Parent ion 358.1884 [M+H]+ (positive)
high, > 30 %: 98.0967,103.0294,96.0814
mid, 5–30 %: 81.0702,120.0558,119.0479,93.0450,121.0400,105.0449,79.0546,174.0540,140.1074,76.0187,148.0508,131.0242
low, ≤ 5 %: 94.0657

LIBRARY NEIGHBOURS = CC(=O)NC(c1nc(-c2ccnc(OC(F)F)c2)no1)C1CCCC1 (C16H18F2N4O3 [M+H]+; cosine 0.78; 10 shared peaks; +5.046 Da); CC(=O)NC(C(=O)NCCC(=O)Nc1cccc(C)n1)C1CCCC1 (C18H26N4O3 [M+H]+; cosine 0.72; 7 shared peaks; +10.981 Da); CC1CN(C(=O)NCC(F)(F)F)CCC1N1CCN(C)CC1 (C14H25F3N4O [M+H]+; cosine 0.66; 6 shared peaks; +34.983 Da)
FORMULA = C18H23N5O3
SMILES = CN(C)C(=O)c1ccc(-c2noc(C(NC(C)=O)C3CCCC3)n2)cn1
INSTRUMENT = Bruker timsTOF Pro 2
COLLISION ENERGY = 60 eV
CCS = 196.5
